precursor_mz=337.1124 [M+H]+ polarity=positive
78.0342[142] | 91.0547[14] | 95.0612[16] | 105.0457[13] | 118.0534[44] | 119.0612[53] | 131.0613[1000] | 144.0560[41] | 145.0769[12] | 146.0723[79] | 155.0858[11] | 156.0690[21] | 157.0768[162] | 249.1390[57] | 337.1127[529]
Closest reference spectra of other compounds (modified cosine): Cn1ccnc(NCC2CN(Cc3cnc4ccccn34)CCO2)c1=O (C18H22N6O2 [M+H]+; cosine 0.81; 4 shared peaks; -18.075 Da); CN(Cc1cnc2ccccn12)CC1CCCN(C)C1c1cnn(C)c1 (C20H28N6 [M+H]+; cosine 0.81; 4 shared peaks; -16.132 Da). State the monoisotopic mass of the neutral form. 336.1045. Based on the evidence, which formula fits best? C18H16N4OS. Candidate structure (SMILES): c1ccc(CCc2nnc(SCc3cnc4ccccn34)o2)cc1. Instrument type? Bruker timsTOF Pro 2. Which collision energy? 20/40/60 eV combined. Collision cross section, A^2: 172.9.
